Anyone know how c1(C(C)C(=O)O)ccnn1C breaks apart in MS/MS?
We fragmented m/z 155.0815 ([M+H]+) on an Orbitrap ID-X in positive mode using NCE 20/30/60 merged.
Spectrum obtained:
-----
[109.0757,100] C6H9N2+
[155.0814,96] C7H11N2O2+
[110.0836,9] C6H10N2+
[82.0648,6]
[42.0337,5]
[95.0600,4] C5H7N2+
[68.0491,4]
[94.0522,3] C5H6N2+
[67.0413,3]
[83.0600,2] C4H7N2+
[56.0492,2]
-----
